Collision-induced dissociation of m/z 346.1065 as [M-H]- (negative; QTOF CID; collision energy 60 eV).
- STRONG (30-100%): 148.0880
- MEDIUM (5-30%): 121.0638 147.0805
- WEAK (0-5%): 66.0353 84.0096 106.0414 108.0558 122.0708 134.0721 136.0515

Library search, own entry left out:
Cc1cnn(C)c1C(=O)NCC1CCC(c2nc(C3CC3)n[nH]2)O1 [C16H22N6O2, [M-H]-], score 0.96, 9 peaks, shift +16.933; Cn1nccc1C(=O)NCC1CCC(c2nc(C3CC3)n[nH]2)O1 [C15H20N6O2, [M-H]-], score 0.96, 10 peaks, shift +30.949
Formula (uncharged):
C16H18ClN5O2
Q: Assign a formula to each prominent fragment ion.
148.0880 C8H10N3-, 134.0721 C7H8N3-, 108.0558 C5H6N3-
IHD?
10
Common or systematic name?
3-chloro-N-{[(2R,5S)-5-(3-cyclopropyl-1H-1,2,4-triazol-5-yl)oxolan-2-yl]methyl}pyridine-4-carboxamide
Give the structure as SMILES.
O=C(NCC1CCC(c2nc(C3CC3)n[nH]2)O1)c1ccncc1Cl
